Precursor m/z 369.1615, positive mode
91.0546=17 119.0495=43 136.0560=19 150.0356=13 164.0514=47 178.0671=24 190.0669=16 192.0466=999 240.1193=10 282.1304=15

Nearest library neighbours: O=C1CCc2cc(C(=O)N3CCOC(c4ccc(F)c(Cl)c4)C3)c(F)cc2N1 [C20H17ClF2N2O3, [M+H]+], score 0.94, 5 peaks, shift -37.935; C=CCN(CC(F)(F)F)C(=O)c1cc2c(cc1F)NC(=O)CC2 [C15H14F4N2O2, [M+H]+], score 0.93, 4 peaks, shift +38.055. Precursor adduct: [M+H]+. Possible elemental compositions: C18H22F2N2O4 (-1.5 ppm), C21H21FN2O3 (+1.6 ppm), C17H25F4O2P (+3.8 ppm), C18H31Cl2FS (+9.4 ppm); 82 CHNOPSFCl formulas within 10 ppm. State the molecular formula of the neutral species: C21H21FN2O3. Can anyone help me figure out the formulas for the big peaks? 192.0466 C10H7FNO2+; 164.0514 C9H7FNO+; 119.0495 C8H7O+. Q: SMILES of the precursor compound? Cc1ccccc1C1CN(C(=O)c2cc3c(cc2F)NC(=O)CC3)CCO1. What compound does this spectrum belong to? 7-fluoro-6-[2-(2-methylphenyl)morpholine-4-carbonyl]-1,2,3,4-tetrahydroquinolin-2-one. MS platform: Bruker timsTOF Pro 2. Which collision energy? 40 eV. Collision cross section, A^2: 189.7.
